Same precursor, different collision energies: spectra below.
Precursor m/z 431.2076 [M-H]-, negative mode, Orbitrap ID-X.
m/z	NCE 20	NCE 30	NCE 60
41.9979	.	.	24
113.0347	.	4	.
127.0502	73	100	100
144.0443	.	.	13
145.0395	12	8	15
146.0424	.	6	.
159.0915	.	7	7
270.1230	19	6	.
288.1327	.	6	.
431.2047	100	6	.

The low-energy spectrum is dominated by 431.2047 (C25H27N4O3-), the high-energy spectrum by 127.0502 (C5H7N2O2-).
1. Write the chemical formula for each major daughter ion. 270.1230 C15H16N3O2-, 127.0502 C5H7N2O2-, 41.9979 CNO-
2. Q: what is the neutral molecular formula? C25H28N4O3
3. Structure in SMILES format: CCC(NC(=O)c1cc2cc(OC)ccc2n1C)C(=O)NCCc1c[nH]c2ccccc12
